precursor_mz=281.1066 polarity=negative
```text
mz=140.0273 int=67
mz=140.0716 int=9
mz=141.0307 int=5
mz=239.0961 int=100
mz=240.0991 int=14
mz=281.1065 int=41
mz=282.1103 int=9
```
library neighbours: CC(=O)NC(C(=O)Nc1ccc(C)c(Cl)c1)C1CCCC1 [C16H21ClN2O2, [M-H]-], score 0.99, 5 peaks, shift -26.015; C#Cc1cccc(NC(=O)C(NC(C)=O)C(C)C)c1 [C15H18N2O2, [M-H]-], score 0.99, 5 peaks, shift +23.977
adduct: [M-H]-
formula: C14H19ClN2O2
fragments: 239.0961 C12H16ClN2O-; 140.0716 C7H10NO2-; 140.0273 C7H7ClN-
rdbe: 6
smiles: CC(=O)NC(C(=O)Nc1ccc(C)c(Cl)c1)C(C)C
instrument: Bruker timsTOF Pro 2
collision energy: 20/40/60 eV combined
ccs: 170.1
